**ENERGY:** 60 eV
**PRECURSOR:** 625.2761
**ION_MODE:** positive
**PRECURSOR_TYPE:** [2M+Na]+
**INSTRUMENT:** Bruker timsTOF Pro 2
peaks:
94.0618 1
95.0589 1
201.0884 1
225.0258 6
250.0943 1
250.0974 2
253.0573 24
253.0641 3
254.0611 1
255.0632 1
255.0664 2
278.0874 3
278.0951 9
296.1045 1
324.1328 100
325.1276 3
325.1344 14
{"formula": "C16H19N3O3", "fragments": "324.1328 C16H19N3NaO3+", "smiles": "CCOC(=O)c1[nH]c2ccccc2c1NC(=O)N1CCCC1"}
